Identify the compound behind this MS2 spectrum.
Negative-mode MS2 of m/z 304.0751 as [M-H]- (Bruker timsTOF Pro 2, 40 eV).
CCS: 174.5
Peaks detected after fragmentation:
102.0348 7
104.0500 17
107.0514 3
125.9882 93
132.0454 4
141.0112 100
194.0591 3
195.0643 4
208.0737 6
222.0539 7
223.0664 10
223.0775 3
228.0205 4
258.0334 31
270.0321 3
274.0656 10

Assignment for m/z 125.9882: C6H3ClO-
Which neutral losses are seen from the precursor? CH2O (formaldehyde) to 274.0656
Elemental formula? C16H16ClNO3
Identify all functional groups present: amide, alcohol, methoxy, benzene ring, aryl chloride
Give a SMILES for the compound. O=C(NC(CO)c1ccccc1)c1ccc(Cl)c(OC)c1
